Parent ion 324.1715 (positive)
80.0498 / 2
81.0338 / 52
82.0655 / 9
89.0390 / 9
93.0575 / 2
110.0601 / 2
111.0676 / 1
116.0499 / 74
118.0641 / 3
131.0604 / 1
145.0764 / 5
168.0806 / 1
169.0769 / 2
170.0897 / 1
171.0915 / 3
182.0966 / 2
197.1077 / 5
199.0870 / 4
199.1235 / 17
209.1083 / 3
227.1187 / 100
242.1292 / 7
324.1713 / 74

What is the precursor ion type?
[M+H]+
Which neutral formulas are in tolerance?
C12H21N9S (+0.5 ppm), C19H21N3O2 (+2.6 ppm), C11H26ClN7S (-5.2 ppm), C16H25N3O2S (-7.8 ppm); 29 CHNOPSFCl formulas within 10 ppm
What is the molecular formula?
C19H21N3O2
Main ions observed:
227.1187 C14H15N2O+, 116.0499 C8H6N+, 81.0338 C5H5O+
Best-matching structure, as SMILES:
N#Cc1ccccc1CN1CCC(C(=O)NCc2ccco2)CC1
Instrument:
Bruker timsTOF Pro 2
Which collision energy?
stepped 20/40/60 eV
Collision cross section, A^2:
178.3
